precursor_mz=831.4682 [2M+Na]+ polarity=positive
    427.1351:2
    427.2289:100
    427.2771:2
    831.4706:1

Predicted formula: C19H31F3N4O2. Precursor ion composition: C38H62F6N8NaO4+. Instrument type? Bruker timsTOF Pro 2. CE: 20 eV.
